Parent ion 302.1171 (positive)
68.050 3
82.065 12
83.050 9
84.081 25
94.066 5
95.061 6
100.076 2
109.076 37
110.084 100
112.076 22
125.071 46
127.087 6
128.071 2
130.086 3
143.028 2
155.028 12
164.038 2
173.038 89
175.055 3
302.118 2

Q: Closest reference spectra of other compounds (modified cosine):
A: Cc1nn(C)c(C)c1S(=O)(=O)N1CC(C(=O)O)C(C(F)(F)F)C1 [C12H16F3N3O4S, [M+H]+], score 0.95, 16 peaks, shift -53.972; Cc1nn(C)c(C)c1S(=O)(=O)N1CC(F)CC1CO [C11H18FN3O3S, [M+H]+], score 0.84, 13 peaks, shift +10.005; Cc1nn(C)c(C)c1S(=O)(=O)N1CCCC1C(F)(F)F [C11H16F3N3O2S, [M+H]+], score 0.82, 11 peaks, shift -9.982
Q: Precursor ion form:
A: [M+H]+
Q: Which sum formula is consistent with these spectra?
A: C12H19N3O4S
Q: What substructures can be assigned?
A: carboxylic acid, sulfonamide, pyrrolidine, pyrazole
Q: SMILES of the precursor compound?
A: Cc1nn(C)c(C)c1S(=O)(=O)N1CC(C)C(C(=O)O)C1
Q: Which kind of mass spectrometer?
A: Bruker timsTOF Pro 2
Q: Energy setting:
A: 40 eV
Q: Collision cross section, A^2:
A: 164.0
